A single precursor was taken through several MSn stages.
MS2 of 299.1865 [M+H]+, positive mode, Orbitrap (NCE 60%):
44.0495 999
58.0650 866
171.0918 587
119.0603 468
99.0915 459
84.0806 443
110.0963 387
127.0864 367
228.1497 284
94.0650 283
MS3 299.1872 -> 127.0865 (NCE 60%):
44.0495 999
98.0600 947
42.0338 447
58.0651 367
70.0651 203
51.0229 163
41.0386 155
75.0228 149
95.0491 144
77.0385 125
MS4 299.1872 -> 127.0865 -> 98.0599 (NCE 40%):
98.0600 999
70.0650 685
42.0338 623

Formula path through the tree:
C17H23N4O+ -(C11H12N2)-> C6H11N2O+ -(CH3N)-> C5H8NO+
{"formula": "C17H22N4O", "smiles": "CN1CCC(N2CCC(c3c[nH]c4ncccc34)CC2)C1=O"}
